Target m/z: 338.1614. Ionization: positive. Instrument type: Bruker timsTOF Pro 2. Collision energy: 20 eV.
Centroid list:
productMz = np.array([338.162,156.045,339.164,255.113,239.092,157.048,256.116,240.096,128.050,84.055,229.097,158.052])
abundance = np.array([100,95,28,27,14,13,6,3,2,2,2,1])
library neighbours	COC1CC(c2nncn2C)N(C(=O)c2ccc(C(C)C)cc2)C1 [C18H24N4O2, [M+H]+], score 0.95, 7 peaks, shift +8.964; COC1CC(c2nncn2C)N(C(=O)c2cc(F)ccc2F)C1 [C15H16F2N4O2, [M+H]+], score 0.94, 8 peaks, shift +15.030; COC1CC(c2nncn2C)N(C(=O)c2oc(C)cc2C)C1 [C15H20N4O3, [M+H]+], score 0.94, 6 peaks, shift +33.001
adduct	[M+H]+
formula	C18H19N5O2
fragments	255.113 C15H15N2O2+, 156.045 C10H6NO+
smiles	COC1CC(c2nncn2C)N(C(=O)c2cncc3ccccc23)C1
